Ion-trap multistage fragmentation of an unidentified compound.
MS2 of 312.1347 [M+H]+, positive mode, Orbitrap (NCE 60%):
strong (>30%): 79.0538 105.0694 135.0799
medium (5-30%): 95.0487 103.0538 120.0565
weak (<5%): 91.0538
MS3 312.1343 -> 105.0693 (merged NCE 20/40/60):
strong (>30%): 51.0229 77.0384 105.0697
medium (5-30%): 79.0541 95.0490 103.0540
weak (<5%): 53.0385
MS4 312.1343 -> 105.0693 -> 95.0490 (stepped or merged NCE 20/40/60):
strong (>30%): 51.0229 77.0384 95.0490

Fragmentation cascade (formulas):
C17H18N3O3+ -(C9H9N3O3)-> C8H9+
Formula: C17H17N3O3
Smiles: COc1ccc(CCn2cc(-c3nc(C)no3)ccc2=O)cc1
